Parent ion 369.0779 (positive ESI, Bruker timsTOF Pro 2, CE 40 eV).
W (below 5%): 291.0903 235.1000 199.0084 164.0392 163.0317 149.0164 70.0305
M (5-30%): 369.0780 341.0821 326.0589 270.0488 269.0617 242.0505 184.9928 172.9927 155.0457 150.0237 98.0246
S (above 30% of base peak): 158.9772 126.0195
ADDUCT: [M+H]+
NEUTRAL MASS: 368.0694
PRECURSOR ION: C17H19Cl2N2O3+
FRAGMENTS: 184.9928 C9H7Cl2+; 158.9772 C7H5Cl2+; 126.0195 C5H4NO3+
FORMULA: C17H18Cl2N2O3
RDBE: 9
GROUPS: amide, methoxy, benzene ring, piperidine, aryl chloride
SMILES: n1oc(C(=O)N2CCC(Cc3cc(Cl)ccc3Cl)CC2)cc1OC
